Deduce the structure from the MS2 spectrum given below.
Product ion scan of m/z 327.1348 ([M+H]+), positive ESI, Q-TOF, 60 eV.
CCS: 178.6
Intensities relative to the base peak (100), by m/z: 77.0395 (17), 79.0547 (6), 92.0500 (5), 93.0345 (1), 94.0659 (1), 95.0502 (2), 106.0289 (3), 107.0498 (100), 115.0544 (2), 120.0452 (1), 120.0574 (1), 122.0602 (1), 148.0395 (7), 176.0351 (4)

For [M+H]+ the neutral molecule weighs 327.1348 - 1.0073 = 326.1275.
Candidate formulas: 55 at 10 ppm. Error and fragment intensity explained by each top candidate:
C11H18N8O2S +0.6 ppm, 100%
C15H19FN2O5 -0.8 ppm, 100%
C18H18N2O4 +2.7 ppm, 100%
C16H15FN6O -4.9 ppm, 100%
C13H19ClN6O2 +5.3 ppm, 100%
Candidate C18H18N2O4 preferred (+2.7 ppm, RDBE 11); candidates such as C11H18N8O2S achieve the same coverage only with more heteroatom kinds.
Product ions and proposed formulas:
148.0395 C8H6NO2+, loss of C10H13NO2
107.0498 C7H7O+, loss of C11H12N2O3; hydroxybenzyl
92.0500 C6H6N+, loss of C12H13NO4
79.0547 C6H7+, loss of C12H12N2O4
77.0395 C6H5+, loss of C12H14N2O4; phenyl
Each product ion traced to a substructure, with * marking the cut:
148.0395 *c1ccc2c(c1)OCC(=O)N2
107.0498 *Cc1ccc(O)cc1
79.0547 *c1ccc(*)cc1
77.0395 *c1ccc(*)cc1
Answer: C18H18N2O4, CC(Cc1ccc(O)cc1)NC(=O)c1ccc2c(c1)OCC(=O)N2
